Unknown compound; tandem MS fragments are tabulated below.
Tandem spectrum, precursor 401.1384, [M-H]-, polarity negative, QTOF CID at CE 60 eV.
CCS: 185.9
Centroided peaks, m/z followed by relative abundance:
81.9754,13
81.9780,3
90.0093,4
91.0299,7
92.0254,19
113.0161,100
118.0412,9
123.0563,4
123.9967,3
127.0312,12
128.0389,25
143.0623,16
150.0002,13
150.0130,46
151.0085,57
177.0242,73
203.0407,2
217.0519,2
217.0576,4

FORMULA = C16H21F3N6OS
GROUPS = amide, tertiary amine, aniline nitrogen, thiazole, pyrimidine, trifluoromethyl
SMILES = CC(C(=O)NCC1CC(Nc2ncnc3scnc23)C1)N(C)CC(F)(F)F
